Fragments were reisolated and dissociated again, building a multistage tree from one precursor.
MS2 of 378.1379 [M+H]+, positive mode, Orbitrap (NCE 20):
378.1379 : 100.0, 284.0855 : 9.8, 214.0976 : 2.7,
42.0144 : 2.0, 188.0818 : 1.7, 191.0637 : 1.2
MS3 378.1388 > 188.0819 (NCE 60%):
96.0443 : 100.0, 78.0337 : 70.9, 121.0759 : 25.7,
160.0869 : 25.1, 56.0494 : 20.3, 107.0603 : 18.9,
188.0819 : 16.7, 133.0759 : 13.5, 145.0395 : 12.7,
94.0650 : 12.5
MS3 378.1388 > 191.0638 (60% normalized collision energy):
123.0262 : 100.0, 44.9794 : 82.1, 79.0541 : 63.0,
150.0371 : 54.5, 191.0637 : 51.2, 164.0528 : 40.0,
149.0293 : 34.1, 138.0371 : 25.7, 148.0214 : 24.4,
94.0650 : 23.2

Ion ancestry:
C20H20N5OS+ -(C10H10N2S)-> C10H10N3O+
C20H20N5OS+ -(C10H9N3O)-> C10H11N2S+
- Formula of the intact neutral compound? C20H19N5OS
- Which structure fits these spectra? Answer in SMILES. Cc1cccc2sc(N3CCN(c4cc(=O)n5ccccc5n4)CC3)nc12
- Name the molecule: 2-[4-(4-methyl-1,3-benzothiazol-2-yl)piperazin-1-yl]-4H-pyrido[1,2-a]pyrimidin-4-one
